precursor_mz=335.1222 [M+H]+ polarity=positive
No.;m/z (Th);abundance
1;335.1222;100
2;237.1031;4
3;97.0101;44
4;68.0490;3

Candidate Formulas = C17H19FN2O2S (-0.6 ppm), C15H13F3N6 (-1.4 ppm), C19H23ClOS (-2.7 ppm), C12H22F4N2S2 (-3.4 ppm); 36 CHNOPSFCl formulas within 5 ppm
Formula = C17H19FN2O2S
Precursor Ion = C17H20FN2O2S+
Fragments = 237.1031 C12H14FN2O2+; 97.0101 C5H5S+; 68.0490 C4H6N+
Smiles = C1CC(NC(=O)COc2ccc(F)cc2)CN1Cc1ccsc1
Instrument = Orbitrap ID-X
Collision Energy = 20% (normalized)
